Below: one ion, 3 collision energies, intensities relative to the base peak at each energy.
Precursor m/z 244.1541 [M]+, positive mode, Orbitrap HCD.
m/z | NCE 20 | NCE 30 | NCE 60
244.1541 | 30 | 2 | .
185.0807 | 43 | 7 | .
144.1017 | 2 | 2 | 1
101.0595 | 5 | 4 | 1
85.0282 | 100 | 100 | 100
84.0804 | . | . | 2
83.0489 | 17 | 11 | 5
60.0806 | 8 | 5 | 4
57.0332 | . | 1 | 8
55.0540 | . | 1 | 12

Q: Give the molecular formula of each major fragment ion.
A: 185.0807 C9H13O4+; 85.0282 C4H5O2+; 83.0489 C5H7O+; 55.0540 C4H7+
Q: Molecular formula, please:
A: C12H22NO4+
Q: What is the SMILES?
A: CC=C(C)C(=O)OC(CC(=O)O)C[N+](C)(C)C
Q: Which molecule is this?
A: Tigloyl-L-carnitine (chloride)
